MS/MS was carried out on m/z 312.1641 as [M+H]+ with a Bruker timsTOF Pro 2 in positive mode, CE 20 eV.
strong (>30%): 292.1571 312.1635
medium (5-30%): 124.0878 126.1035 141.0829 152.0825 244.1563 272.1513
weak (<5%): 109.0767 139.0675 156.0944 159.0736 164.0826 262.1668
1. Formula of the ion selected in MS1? C14H20F2N5O+
2. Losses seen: FH (hydrogen fluoride) to 292.1571
3. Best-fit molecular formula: C14H19F2N5O
4. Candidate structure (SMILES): Cc1nn(C)c(NC(=O)Cc2c(C)nn(C(F)F)c2C)c1C
5. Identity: 2-[1-(difluoromethyl)-3,5-dimethyl-1H-pyrazol-4-yl]-N-(1,3,4-trimethyl-1H-pyrazol-5-yl)acetamide
